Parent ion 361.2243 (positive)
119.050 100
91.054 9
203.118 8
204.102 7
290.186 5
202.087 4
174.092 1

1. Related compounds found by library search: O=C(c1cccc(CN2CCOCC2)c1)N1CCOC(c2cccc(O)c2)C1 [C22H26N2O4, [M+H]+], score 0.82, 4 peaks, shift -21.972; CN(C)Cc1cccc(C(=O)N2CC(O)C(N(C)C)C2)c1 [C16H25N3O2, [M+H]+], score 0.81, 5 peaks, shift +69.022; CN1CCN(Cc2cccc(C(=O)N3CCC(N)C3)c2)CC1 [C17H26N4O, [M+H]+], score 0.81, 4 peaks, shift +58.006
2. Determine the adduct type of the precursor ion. [M+H]+
3. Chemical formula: C19H28N4O3
4. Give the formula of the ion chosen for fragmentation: C19H29N4O3+
5. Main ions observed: 203.118 C12H15N2O+, 119.050 C8H7O+, 91.054 C7H7+
6. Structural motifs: amide; tertiary amine; urea; benzene ring; piperazine; morpholine
7. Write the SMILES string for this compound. CCNC(=O)N1CCN(C(=O)c2cccc(CN3CCOCC3)c2)CC1
8. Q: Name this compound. N-ethyl-4-{3-[(morpholin-4-yl)methyl]benzoyl}piperazine-1-carboxamide
9. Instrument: Bruker timsTOF Pro 2
10. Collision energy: 40 eV
11. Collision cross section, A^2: 179.1
